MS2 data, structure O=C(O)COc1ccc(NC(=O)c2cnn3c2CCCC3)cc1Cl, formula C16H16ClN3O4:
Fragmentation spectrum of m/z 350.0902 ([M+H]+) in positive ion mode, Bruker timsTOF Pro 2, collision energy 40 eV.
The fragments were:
strong (>30%): 149.072
medium (5-30%): 122.085 [C7H10N2+] 123.092 [C7H11N2+] 291.078
weak (<5%): 81.045 [C4H5N2+] 121.040 [C6H5N2O+] 142.006 [C6H5ClNO+]
